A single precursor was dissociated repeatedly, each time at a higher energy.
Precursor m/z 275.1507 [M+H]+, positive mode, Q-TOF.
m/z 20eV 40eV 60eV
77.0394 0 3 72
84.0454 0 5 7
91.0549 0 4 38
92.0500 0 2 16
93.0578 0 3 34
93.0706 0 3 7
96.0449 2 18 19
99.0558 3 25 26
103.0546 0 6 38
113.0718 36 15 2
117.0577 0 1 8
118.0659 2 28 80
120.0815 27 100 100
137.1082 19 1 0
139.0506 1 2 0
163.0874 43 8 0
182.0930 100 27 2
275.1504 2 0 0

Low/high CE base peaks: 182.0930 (C8H12N3O2+) / 120.0815 (C8H10N+).
fragments	182.0930 C8H12N3O2+, 163.0874 C9H11N2O+, 137.1082 C8H13N2+, 120.0815 C8H10N+, 118.0659 C8H8N+, 113.0718 C5H9N2O+, 103.0546 C8H7+, 99.0558 C4H7N2O+
formula	C14H18N4O2
smiles	C(CNc1ccccc1)NC(=O)NCc1cc(C)on1
